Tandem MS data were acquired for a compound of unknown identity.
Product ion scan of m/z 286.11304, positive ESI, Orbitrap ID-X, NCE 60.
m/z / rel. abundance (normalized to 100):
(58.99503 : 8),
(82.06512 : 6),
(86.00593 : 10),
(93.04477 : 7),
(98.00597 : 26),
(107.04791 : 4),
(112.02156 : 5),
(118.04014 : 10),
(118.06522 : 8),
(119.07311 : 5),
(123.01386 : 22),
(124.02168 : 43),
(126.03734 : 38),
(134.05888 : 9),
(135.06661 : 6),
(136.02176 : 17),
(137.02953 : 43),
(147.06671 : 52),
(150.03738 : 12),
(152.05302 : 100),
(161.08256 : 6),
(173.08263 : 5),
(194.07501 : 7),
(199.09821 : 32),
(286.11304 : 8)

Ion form [M+H]+; neutral M computed as 286.11304 - 1.0073 = 285.1058.
5 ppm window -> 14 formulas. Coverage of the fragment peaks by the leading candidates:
C11H16FN5OS -0.7 ppm, 93%
C13H20ClN3S -3.1 ppm, 77%
C14H15N5S +3.3 ppm, 100%
C8H17F2N5O2S -4.7 ppm, 34%
Final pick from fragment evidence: C14H15N5S, at +3.3 ppm, RDBE 10.
Main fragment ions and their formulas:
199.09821 C11H11N4+, loss of C3H5NS
152.05302 C8H10NS+, loss of C6H6N4
147.06671 C7H7N4+, loss of C7H9NS
137.02953 C7H7NS+, loss of C7H9N4
136.02176 C7H6NS+, loss of C7H10N4
126.03734 C6H8NS+, loss of C8H8N4
124.02168 C6H6NS+, loss of C8H10N4
123.01386 C6H5NS+, loss of C8H11N4
98.00597 C4H4NS+, loss of C10H12N4
The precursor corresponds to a C14H15N5S species with structure c1csc(C2CCN(c3ncnc4[nH]ccc34)CC2)n1.
